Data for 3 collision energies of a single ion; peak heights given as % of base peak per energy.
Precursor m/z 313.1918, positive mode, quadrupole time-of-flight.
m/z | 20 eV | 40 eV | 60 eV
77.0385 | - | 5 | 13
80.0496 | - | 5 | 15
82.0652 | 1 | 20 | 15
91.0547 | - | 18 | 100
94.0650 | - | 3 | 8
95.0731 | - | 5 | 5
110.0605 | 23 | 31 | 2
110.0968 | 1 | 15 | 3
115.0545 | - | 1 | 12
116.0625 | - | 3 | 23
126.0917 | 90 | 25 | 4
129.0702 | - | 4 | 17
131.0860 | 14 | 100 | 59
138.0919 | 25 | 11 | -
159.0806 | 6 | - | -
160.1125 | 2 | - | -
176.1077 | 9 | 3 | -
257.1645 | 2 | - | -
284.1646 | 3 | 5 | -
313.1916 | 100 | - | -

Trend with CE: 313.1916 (C19H25N2O2+) dominant early, 91.0547 (C7H7+) dominant late.
{"adduct": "[M+H]+", "fragments": "138.0919 C8H12NO+, 131.0860 C10H11+, 129.0702 C10H9+, 126.0917 C7H12NO+, 116.0625 C9H8+, 115.0545 C9H7+, 110.0968 C7H12N+, 110.0605 C6H8NO+", "formula": "C19H24N2O2", "smiles": "C(C)c1onc(CC)c1CNC(=O)C1CCc2ccccc2C1"}
